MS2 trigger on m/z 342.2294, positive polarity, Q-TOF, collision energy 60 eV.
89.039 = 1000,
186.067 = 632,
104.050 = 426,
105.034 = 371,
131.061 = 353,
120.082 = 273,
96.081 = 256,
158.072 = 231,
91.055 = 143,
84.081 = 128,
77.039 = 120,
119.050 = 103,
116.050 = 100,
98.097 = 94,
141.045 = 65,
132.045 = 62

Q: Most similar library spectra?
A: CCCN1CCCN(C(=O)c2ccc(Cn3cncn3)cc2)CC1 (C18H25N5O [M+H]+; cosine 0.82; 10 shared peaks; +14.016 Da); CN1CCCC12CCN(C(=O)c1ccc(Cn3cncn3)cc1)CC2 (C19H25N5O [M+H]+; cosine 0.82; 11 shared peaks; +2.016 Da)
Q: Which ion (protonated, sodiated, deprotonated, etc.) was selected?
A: [M+H]+
Q: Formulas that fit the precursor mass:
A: C19H27N5O (+1.7 ppm), C16H28FN5O2 (-1.7 ppm), C18H32ClN3O (-3.7 ppm), C16H33F2NO2S (+6.2 ppm), C13H32ClN5O3 (+8.1 ppm); 18 CHNOPSFCl formulas within 10 ppm
Q: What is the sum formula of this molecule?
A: C19H27N5O
Q: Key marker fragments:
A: 105.034 = benzoyl, 91.055 = benzyl/tropylium, 84.081 = tetrahydropyridinium (piperidine type), 77.039 = phenyl
Q: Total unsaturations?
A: 9
Q: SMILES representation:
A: CC(C)N1CCCC(CNC(=O)c2ccc(Cn3cncn3)cc2)C1
Q: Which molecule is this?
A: N-{[1-(propan-2-yl)piperidin-3-yl]methyl}-4-[(1H-1,2,4-triazol-1-yl)methyl]benzamide
